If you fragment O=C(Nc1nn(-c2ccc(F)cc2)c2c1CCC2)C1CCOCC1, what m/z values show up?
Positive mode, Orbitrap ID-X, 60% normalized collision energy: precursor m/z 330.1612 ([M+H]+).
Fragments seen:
218.1089   27 (C12H13FN3+); 201.0822   100 (C12H10FN2+); 200.0743   20 (C12H9FN2+); 191.0978   15
184.0557   11 (C12H7FN+); 174.0713   22; 150.0585   23; 85.0645   16 (C5H9O+)
67.0540   69 (C5H7+); 57.0697   35 (C4H9+); 55.0540   19 (C4H7+); 43.0177   28 (C2H3O+)
